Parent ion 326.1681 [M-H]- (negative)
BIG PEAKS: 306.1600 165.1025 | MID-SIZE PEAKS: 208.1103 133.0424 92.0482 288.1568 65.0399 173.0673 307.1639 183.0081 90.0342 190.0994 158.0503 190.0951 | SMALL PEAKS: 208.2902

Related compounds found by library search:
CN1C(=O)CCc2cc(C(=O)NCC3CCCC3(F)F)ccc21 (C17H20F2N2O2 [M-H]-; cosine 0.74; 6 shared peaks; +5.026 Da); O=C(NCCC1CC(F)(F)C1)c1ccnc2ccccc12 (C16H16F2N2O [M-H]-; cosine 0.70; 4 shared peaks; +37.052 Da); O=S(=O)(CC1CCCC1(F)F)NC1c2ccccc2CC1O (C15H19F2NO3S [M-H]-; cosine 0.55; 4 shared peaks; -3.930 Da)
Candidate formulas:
C16H23F2N3O2 (-1.4 ppm), C13H30ClN3O2S (+2.0 ppm), C12H19F2N9 (+6.8 ppm), C14H25N5O2S (+7.6 ppm); 29 CHNOPSFCl formulas within 10 ppm
Deduce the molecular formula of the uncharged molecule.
C16H23F2N3O2
Note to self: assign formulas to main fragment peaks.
306.1600 C16H21FN3O2-, 208.1103 C10H14N3O2-, 165.1025 C9H13N2O-, 90.0342 C6H4N-, 65.0399 C5H5-
What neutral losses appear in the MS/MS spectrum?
FH (hydrogen fluoride) to 306.1600
Rings/DBs:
6
Proposed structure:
Cn1cc(C(=O)NCC2CCC(F)(F)C2)c(C2CCOCC2)n1
Instrument:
Bruker timsTOF Pro 2
Energy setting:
40 eV
CCS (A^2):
181.7
